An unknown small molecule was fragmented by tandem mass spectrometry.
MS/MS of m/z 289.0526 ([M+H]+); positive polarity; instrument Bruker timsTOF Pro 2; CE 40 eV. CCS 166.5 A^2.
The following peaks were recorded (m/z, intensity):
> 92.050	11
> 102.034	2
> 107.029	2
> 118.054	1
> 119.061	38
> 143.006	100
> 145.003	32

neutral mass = 288.0466
precursor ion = C15H11ClFN2O+
fragments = 143.006 C7H5ClF+, 119.061 C7H7N2+, 92.050 C6H6N+
formula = C15H10ClFN2O
rdbe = 11
groups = amide; nitrile; benzene ring; aryl fluoride; aryl chloride
smiles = N#Cc1ccc(NC(=O)Cc2c(F)cccc2Cl)cc1
